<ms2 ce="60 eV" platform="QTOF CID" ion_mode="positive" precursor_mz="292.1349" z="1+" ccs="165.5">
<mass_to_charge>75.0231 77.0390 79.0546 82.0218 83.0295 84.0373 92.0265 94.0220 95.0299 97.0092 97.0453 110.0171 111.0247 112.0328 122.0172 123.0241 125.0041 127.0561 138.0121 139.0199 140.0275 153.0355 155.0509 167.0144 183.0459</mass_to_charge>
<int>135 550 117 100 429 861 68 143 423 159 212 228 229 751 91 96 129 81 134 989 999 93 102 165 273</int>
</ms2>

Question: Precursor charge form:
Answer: [M+H]+
Question: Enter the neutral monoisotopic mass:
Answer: 291.1271
Question: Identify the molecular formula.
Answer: C16H18FNO3
Question: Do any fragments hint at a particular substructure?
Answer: 77.0390 = phenyl
Question: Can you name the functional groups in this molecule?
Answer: amide; methoxy; benzene ring; aryl fluoride; alkyne
Question: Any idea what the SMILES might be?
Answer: C#CCN(CC1CC1)C(=O)c1cc(OC)c(OC)cc1F
Question: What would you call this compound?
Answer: N-(cyclopropylmethyl)-2-fluoro-4,5-dimethoxy-N-(prop-2-yn-1-yl)benzamide
